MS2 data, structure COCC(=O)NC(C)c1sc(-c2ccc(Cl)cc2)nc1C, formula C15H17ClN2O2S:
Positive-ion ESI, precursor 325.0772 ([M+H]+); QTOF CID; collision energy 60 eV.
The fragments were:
- Strong: 138.0111,154.9726,210.0147,236.0301
- Medium: 73.0120,97.0116,99.0272,111.0003,120.0045,175.0466,213.0494,222.0146
- Weak: 70.9962,84.0037,94.0661,102.0346,188.0528,223.0224,248.0175
